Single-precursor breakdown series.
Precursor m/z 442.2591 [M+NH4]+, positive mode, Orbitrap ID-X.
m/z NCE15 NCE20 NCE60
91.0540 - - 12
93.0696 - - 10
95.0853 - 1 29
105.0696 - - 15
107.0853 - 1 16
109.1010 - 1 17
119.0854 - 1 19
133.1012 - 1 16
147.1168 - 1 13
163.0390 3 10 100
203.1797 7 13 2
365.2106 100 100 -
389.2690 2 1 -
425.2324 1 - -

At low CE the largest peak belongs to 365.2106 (C24H29O3+); by high CE, 163.0390 (C9H7O3+) is largest.
Can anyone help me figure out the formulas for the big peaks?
365.2106 C24H29O3+, 203.1797 C15H23+, 163.0390 C9H7O3+, 147.1168 C11H15+, 133.1012 C10H13+, 119.0854 C9H11+, 109.1010 C8H13+, 107.0853 C8H11+
What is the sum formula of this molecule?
C26H32O5
Structure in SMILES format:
C1CC(OC(C)=O)C(C)(C)C2CCC(=C)C(COc3ccc4ccc(=O)oc4c3)C12C
State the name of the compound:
Coumarin, 7-((decahydro-6-hydroxy-5,5,8a-trimethyl-2-methylene-1-naphthyl)methoxy)-, acetate
